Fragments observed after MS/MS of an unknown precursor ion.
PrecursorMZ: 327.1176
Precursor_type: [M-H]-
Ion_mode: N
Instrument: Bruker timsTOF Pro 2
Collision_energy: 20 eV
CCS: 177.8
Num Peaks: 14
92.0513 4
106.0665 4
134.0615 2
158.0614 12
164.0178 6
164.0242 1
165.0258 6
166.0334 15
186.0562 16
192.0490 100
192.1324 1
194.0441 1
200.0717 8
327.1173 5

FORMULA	C18H20N2O2S
SMILES	C(=O)(CSC(C)C(=O)Nc1ccccc1C)Nc1ccccc1
